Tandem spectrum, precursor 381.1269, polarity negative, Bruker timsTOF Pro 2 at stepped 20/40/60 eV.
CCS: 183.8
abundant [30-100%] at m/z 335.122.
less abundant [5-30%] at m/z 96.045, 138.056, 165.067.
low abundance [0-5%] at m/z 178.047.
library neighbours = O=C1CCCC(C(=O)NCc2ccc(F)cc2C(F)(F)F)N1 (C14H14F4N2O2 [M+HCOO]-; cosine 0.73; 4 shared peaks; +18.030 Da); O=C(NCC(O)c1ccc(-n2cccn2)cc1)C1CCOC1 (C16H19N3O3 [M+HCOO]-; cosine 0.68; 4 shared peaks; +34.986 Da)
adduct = [M+HCOO]-
formula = C17H18F2N2O3
fragments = 335.122 C17H17F2N2O3-, 178.047 C10H6F2N-, 165.067 C8H9N2O2-, 138.056 C7H8NO2-, 96.045 C5H6NO-
groups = amide, alcohol, tertiary amine, benzene ring, pyrrolidine, furan, aryl fluoride
smiles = O=C(CN1CC(O)CC1c1ccc(F)c(F)c1)NCc1ccco1
name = 2-[2-(3,4-difluorophenyl)-4-hydroxypyrrolidin-1-yl]-N-[(furan-2-yl)methyl]acetamide
